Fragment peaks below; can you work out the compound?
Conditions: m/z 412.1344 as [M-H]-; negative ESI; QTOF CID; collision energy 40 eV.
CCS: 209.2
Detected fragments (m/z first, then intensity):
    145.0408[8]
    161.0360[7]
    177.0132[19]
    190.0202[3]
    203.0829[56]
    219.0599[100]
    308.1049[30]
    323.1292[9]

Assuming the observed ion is [M-H]-, M is 412.1344 + 1.0073 = 413.1417 Da.
Elemental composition C21H23N3O4S (+1.8 ppm, RDBE 12), picked from 160 formulas within 10 ppm.
Candidate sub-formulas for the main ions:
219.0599 C11H11N2OS-, loss of C10H11NO3
177.0132 C8H5N2OS-, loss of C13H17NO3
145.0408 C8H5N2O-, loss of C13H17NO3S
Taken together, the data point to c1cccc2nc(SCC(=O)Nc3ccc(OC)c(OC)c3)n(CCC)c(=O)c12 (C21H23N3O4S).
